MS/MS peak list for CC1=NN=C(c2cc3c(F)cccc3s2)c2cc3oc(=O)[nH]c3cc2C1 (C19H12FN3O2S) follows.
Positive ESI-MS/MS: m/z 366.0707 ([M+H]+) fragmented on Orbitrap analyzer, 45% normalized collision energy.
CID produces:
s (30-100%): 173.0348 [C9H5N2O2+] 199.0504 [C11H7N2O2+] 156.0444. m (5-30%): 325.0446 [C17H10FN2O2S+] 366.0711 [C19H13FN3O2S+] 282.0392 128.0494 171.0555 [C10H7N2O+] 254.0436 283.0471 214.0614 [C11H8N3O2+] 146.0601 141.0170 269.0542 [C15H10FN2S+] 333.0911 189.0661 [C10H9N2O2+] 350.0406 [C18H9FN3O2S+] 166.0124 351.0473 [C18H10FN3O2S+] 349.0440 [C19H10FN2O2S+].
